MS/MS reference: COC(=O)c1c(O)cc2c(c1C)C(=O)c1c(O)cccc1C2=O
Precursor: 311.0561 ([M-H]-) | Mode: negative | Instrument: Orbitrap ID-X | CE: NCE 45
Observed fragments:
311.0547 (68, C17H11O6-), 283.0601 (24, C16H11O5-), 282.0522 (7, C16H10O5-), 281.0443 (5, C16H9O5-), 279.0288 (43, C16H7O5-), 267.0654 (3, C16H11O4-), 265.0497 (9, C16H9O4-), 255.0290 (14, C14H7O5-), 253.0498 (36, C15H9O4-), 252.0420 (3, C15H8O4-), 251.0341 (8, C15H7O4-), 237.0550 (6, C15H9O3-), 235.0392 (2, C15H7O3-), 228.0423 (2), 225.0549 (4, C14H9O3-), 224.0473 (100, C14H8O3-), 223.0396 (16, C14H7O3-), 211.0397 (4, C13H7O3-), 75.0087 (3)
